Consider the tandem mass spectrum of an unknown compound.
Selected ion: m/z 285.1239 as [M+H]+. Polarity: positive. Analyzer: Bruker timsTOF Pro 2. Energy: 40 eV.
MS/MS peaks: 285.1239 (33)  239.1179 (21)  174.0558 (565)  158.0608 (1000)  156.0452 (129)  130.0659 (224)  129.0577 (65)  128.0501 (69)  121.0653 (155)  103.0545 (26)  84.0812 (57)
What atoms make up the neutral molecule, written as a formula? C16H16N2O3
SMILES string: O=C(O)C1CCCCN1C(=O)c1cccc2ccncc12
